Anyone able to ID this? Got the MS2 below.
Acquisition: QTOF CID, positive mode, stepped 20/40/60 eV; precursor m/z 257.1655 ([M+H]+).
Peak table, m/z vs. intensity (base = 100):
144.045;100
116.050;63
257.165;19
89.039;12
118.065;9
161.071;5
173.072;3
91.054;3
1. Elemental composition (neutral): C16H20N2O
2. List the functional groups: amide, benzene ring, indole
3. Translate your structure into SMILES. CC(C)(CNC(=O)c1cccc2[nH]ccc12)C1CC1
